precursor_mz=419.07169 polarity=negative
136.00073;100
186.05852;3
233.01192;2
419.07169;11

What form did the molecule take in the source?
[M-H]-
Candidate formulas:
C17H19F3N2O3S2 (+0.1 ppm), C11H21FN4O8S2 (+1.1 ppm), C14H12N8O8 (+2.8 ppm), C16H14F5N4O2P (+3.6 ppm), C15H10F6N6O2 (+4.8 ppm); 148 CHNOPSFCl formulas within 5 ppm
Q: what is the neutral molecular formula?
C17H19F3N2O3S2
Give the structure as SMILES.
Cc1sc(-c2cc(C(F)(F)F)on2)cc1S(=O)(=O)NCCC1=CCCCC1
Proper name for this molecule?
N-[2-(CYCLOHEX-1-EN-1-YL)ETHYL]-2-METHYL-5-[5-(TRIFLUOROMETHYL)-1,2-OXAZOL-3-YL]THIOPHENE-3-SULFONAMIDE
Instrument:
Orbitrap ID-X
Energy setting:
NCE 20
